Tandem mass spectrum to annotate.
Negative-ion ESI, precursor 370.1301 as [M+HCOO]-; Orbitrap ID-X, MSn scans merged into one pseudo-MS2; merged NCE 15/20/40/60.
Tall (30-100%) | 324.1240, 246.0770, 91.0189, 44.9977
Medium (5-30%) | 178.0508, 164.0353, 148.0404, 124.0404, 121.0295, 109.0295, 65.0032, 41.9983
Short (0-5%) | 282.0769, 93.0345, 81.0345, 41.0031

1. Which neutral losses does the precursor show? CH2O2 (formic acid from the adduct) to 324.1240
2. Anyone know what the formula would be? C19H19NO4
3. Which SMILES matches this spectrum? O=C(NCC(O)(c1ccccc1)C1CC1)c1ccc2c(c1)OCO2
